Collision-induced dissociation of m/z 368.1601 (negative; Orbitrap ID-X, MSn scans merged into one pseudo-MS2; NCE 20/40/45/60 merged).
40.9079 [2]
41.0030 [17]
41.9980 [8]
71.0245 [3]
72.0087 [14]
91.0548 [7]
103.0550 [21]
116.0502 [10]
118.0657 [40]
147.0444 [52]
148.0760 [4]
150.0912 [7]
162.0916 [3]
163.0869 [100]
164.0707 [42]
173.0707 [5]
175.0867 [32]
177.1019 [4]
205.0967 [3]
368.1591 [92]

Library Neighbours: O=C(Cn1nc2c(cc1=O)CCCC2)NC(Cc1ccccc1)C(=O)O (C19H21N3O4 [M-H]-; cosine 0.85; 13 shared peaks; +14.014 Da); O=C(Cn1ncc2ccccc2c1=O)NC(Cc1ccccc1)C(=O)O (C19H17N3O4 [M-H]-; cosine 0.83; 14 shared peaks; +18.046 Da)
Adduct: [M-H]-
Neutral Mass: 369.1689
Candidate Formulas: C8H23F4N9OS (-2.3 ppm), C17H27ClF3NO2 (-2.3 ppm), C20H23N3O4 (-4.0 ppm); 36 CHNOPSFCl formulas within 5 ppm
Formula: C20H23N3O4
Smiles: c1cccc(CC(NC(=O)Cn2nc3c(cc2=O)CCCCC3)C(=O)O)c1
